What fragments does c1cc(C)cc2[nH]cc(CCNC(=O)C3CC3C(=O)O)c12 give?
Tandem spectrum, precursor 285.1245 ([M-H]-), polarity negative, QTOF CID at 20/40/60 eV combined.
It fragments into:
abundant: 84.0464 [C4H6NO-] / 241.1346 [C15H17N2O-] / 285.1247 [C16H17N2O3-] | less abundant: 110.0248 [C5H4NO2-] / 267.1149 [C16H15N2O2-] | low abundance: 173.1081 [C11H13N2-]
CCS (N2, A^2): 166.7
